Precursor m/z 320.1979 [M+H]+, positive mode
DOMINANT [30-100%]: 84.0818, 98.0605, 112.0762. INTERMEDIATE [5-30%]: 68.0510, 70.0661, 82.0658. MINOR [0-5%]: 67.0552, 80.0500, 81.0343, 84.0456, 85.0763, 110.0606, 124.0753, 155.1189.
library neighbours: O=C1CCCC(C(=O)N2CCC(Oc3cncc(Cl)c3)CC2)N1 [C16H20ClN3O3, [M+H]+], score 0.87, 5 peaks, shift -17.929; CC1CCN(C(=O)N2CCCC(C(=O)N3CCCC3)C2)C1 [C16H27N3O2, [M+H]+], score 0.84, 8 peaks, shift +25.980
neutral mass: 319.1896
formula: C17H25N3O3
precursor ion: C17H26N3O3+
diagnostic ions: 84.0818 = tetrahydropyridinium (piperidine type)
smiles: COc1cccc(NC(=O)CCN(C)C2CCC(=O)N(C)C2)c1
instrument: Bruker timsTOF Pro 2
collision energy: 60 eV
ccs: 182.6
